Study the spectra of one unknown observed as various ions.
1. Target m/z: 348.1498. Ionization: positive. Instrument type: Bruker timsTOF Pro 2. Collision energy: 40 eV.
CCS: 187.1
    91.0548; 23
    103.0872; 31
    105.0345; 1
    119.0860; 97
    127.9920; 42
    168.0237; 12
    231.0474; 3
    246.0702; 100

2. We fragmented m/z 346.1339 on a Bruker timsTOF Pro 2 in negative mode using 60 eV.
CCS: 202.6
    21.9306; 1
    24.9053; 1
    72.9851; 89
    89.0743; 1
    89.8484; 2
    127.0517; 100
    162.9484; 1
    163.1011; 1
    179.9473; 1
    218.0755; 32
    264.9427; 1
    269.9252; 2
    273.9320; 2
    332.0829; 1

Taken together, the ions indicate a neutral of 347.1425 from 348.1498 as [M+H]+, 347.1412 from 346.1339 as [M-H]-.
Question: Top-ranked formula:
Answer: C16H21N5O2S
Question: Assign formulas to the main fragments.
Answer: from the [M-H]- precursor, 218.0755 C11H12N3S-; 127.0517 C5H7N2O2-
Question: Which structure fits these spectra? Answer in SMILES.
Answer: CCNC(=O)CNC(=O)Nc1nnc(C(C)(C)c2ccccc2)s1
